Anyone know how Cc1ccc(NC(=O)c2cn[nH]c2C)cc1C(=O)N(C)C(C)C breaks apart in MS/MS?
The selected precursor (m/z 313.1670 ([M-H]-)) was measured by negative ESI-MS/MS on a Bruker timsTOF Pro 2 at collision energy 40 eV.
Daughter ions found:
peak_mz|Relative intensity
205.1348|999
81.0459|633
163.0879|206
106.0660|85
177.1393|50
